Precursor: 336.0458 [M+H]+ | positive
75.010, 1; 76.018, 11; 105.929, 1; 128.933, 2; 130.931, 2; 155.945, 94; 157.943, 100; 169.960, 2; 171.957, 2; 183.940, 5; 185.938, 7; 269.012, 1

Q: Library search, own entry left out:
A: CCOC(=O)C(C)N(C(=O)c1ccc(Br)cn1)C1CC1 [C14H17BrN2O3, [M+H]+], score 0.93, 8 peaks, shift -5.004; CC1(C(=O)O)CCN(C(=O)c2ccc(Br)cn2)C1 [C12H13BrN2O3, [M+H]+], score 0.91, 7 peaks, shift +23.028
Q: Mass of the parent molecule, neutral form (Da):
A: 335.0382
Q: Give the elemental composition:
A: C13H14BrN5O
Q: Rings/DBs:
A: 9
Q: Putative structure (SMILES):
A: O=C(c1ccc(Br)cn1)N1CCCC1Cn1ccnn1
Q: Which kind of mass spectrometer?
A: Bruker timsTOF Pro 2
Q: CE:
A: 60 eV
Q: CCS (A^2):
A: 162.3
